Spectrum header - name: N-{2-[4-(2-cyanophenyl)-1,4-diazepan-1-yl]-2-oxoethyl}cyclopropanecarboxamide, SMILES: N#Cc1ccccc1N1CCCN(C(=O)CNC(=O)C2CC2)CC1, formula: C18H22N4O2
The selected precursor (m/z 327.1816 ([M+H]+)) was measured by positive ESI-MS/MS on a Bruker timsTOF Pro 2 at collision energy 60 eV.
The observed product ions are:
mz | 69.0334 | 77.0387 | 84.0808 | 104.0499 | 118.0652 | 128.0497 | 130.0658 | 131.0610 | 133.0763 | 145.0767 | 157.0757 | 159.0918
Rel. Int. | 52 | 7 | 7 | 17 | 17 | 11 | 9 | 74 | 9 | 100 | 7 | 19
